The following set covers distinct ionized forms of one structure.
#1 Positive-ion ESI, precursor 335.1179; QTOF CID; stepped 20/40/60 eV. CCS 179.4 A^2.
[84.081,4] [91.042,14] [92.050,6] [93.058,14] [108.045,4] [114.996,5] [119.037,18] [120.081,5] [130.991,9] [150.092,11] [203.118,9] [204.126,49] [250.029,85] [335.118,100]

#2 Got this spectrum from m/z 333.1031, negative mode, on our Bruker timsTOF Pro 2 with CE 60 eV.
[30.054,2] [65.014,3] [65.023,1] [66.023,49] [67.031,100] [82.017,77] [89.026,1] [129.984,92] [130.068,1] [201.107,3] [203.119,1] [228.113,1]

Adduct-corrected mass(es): 334.1106 from 335.1179 as [M+H]+; 334.1104 from 333.1031 as [M-H]-.
FORMULA: C15H18N4O3S
FRAGMENTS: from the [M-H]- precursor, 129.984 C3H2N2O2S-, 67.031 C3H3N2-, 66.023 C3H2N2-
SMILES: O=C(c1cccc(NS(=O)(=O)c2cn[nH]c2)c1)N1CCCCC1
